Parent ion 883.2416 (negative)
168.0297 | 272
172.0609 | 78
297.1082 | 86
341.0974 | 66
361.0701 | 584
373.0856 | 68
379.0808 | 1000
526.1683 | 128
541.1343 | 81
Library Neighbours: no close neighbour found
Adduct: [M-H]-
Formula: C41H44N2O20
Fragments: 379.0808 C21H15O7-; 361.0701 C21H13O6-
Groups: ketone, phenol, alcohol, methoxy, nitro, carbamate, glycoside
Smiles: COc1cccc2c1C(=O)c1c(O)c3c(c(O)c1C2=O)CC(O)(C(C)=O)CC3OC1CC(NC(=O)OCc2ccc(OC3OC(CO)C(O)C(O)C3O)c([N+](=O)[O-])c2)C(O)C(C)O1
Name: Daun02
Instrument: Orbitrap ID-X
Collision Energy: NCE 15%
